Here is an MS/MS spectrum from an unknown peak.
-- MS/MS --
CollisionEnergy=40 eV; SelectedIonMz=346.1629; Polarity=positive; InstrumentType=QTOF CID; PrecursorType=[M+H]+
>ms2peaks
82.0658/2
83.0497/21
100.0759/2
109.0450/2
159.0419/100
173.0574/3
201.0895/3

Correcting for [M+H]+, the parent compound comes out at 346.1629 - 1.0073 = 345.1556 Da.
Searched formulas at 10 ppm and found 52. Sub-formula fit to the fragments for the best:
C17H22F3NO3 +1.3 ppm, 100%
C15H19N7O3 +2.0 ppm, 99%
C15H19F4N5 -5.9 ppm, 100%
C15H22ClF2N5 +7.1 ppm, 100%
Candidates C17H22F3NO3 and C15H19F4N5 explain the spectrum equally; C17H22F3NO3 is correct (+1.3 ppm, RDBE 6).
Product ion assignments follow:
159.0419 C8H6F3+, loss of C9H17NO3
83.0497 C5H7O+, loss of C12H16F3NO2
Putative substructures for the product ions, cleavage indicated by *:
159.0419 *Cc1ccc(C(F)(F)F)cc1
Formula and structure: C17H22F3NO3; CCC(Cc1ccc(C(F)(F)F)cc1)C(=O)NCC1(O)CCOC1
